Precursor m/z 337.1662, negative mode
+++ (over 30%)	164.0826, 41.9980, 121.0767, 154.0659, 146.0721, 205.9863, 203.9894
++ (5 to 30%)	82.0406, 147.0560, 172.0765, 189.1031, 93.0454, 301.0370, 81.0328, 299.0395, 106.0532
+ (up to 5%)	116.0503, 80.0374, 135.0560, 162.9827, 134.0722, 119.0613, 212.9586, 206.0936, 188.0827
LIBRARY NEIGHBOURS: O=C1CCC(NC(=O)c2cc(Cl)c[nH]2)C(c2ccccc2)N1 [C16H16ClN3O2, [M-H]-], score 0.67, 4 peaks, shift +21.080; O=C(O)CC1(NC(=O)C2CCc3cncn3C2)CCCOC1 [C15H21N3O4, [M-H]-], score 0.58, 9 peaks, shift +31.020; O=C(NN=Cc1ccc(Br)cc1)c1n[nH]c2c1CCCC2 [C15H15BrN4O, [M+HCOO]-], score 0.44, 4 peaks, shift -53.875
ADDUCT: [M-H]-
NEUTRAL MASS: 338.1743
FORMULA: C19H22N4O2
SMILES: c12ccccc1[nH]cc2CC(CO)NC(=O)C1CCc2nccn2C1
INSTRUMENT: Orbitrap ID-X
COLLISION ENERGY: NCE 45
